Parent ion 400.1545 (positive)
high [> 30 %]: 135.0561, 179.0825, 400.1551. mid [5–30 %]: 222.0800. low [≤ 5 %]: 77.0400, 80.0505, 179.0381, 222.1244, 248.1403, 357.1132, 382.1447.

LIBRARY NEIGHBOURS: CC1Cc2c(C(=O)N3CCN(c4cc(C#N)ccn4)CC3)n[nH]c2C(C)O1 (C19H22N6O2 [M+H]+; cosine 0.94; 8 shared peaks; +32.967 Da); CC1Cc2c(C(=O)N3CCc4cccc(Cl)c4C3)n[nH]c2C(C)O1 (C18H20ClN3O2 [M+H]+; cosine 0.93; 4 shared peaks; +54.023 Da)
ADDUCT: [M+H]+
NEUTRAL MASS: 399.1462
FORMULA: C20H22ClN5O2
RDBE: 12
SMILES: CC1Cc2c(C(=O)N3CCN(c4ccc(C#N)cc4Cl)CC3)n[nH]c2C(C)O1
INSTRUMENT: Bruker timsTOF Pro 2
COLLISION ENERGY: stepped 20/40/60 eV
CCS: 203.9
